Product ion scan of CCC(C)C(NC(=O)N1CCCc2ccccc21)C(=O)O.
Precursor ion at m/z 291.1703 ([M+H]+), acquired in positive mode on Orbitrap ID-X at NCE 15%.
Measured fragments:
mz,intensity
160.076,100
245.165,99
291.170,31
86.096,17
273.160,9
132.045,3
134.096,2
